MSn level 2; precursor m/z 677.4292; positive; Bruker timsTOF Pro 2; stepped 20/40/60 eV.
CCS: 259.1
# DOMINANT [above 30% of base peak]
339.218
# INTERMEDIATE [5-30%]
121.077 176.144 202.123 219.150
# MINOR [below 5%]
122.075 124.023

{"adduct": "[2M+H]+", "formula": "C20H26N4O", "fragments": "339.218 C20H27N4O+; 219.150 C13H19N2O+; 202.123 C13H16NO+; 176.144 C12H18N+; 121.077 C7H9N2+", "rdbe": "10", "groups": "amide; aniline nitrogen; benzene ring; pyrazole", "name": "4-(azepan-1-yl)-N-(4,5,6,7-tetrahydro-1H-indazol-6-yl)benzamide", "smiles": "O=C(NC1CCc2cn[nH]c2C1)c1ccc(N2CCCCCC2)cc1"}
